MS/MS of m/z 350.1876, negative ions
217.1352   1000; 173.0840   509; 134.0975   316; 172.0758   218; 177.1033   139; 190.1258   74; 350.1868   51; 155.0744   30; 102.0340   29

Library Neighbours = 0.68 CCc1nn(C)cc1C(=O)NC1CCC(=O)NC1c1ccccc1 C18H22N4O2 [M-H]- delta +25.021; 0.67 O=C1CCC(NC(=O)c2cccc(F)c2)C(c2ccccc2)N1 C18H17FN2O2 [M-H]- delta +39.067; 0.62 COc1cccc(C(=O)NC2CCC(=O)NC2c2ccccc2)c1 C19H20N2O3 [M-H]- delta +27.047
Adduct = [M-H]-
Candidate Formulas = C21H25N3O2 (+0.6 ppm), C13H29N5O4S (+2.4 ppm), C16H31FNO4P (-7.4 ppm), C13H26FN5O5 (+8.8 ppm); 31 CHNOPSFCl formulas within 10 ppm
Formula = C21H25N3O2
Groups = amide, lactam, tertiary amine, benzene ring
Smiles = CN(C)Cc1ccc(C(=O)NC2CCC(=O)NC2c2ccccc2)cc1
Name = rac-4-[(dimethylamino)methyl]-N-[(2R,3S)-6-oxo-2-phenylpiperidin-3-yl]benzamide
Instrument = Bruker timsTOF Pro 2
Collision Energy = 40 eV
Ccs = 196.8
